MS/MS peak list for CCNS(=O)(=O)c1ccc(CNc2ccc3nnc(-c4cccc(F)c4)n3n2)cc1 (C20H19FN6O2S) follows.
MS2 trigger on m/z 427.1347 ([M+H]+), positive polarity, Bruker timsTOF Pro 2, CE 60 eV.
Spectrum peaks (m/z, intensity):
```text
90.047|30
91.054|36 [C7H7+]
106.066|37 [C7H8N+]
122.041|33
134.097|100
202.066|31
213.058|29 [C11H6FN4+]
215.074|42 [C11H8FN4+]
229.077|49
289.089|35
318.115|75 [C18H13FN5+]
319.122|50
```
Collision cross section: 196.5
